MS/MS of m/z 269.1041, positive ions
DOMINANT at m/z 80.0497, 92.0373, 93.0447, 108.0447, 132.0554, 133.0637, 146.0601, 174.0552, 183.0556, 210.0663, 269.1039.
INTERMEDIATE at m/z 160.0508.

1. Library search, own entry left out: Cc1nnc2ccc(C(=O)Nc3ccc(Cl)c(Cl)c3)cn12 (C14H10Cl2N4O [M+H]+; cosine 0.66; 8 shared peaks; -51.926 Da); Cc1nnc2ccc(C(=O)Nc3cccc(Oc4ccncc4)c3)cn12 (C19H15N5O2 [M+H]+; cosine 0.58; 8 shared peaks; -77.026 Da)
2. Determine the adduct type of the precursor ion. [M+H]+
3. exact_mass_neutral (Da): 268.0960
4. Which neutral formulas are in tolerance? C11H13FN4O3 (-1.3 ppm), C14H12N4O2 (+3.0 ppm), C6H17ClN8S (-6.4 ppm), C9H12F4N4O (+7.8 ppm); 21 CHNOPSFCl formulas within 10 ppm
5. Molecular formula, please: C14H12N4O2
6. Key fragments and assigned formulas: 160.0508 C8H6N3O+, 132.0554 C7H6N3+, 108.0447 C6H6NO+, 80.0497 C5H6N+
7. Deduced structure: Cc1nnc2ccc(C(=O)Nc3ccccc3O)cn12
8. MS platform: Bruker timsTOF Pro 2
9. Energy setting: 40 eV
10. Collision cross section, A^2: 164.4
